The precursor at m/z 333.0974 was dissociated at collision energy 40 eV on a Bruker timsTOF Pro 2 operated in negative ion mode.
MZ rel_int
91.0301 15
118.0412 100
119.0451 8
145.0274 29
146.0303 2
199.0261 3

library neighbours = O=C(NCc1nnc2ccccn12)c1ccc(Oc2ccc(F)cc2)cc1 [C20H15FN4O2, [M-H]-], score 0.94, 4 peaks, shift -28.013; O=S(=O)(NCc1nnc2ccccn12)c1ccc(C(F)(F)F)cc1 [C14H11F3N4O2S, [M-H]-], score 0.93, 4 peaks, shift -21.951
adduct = [M-H]-
candidate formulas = C16H13F3N4O (+1.6 ppm), C8H17F3N6O3S (+3.5 ppm), C18H14N4O3 (-5.7 ppm), C11H24FO6PS (+9.4 ppm); 82 CHNOPSFCl formulas within 10 ppm
formula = C16H13F3N4O
fragments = 145.0274 C7H4F3-, 118.0412 C6H4N3-
rdbe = 11
smiles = CC(NC(=O)c1ccc2nncn2c1)c1cccc(C(F)(F)F)c1
